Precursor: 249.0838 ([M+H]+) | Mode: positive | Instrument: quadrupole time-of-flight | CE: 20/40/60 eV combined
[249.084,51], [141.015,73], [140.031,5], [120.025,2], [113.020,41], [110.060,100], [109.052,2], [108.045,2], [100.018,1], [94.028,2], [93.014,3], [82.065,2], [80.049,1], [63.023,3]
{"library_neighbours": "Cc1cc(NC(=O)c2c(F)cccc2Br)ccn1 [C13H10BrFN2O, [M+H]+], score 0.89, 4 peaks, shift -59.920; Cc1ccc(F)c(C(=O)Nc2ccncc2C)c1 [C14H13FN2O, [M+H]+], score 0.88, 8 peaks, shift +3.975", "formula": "C13H10F2N2O", "smiles": "Cc1cnccc1NC(=O)c1c(F)cccc1F"}
